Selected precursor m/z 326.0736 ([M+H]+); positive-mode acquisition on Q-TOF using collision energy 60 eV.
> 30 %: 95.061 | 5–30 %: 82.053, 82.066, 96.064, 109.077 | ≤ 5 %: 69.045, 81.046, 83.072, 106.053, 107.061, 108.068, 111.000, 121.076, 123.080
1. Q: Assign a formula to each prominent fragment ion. 109.077 C6H9N2+, 95.061 C5H7N2+, 82.066 C5H8N+, 82.053 C4H6N2+, 69.045 C3H5N2+
2. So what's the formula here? C14H16ClN3O2S
3. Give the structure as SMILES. O=S(=O)(c1cccc(Cl)c1)N1CCC(c2ncc[nH]2)CC1
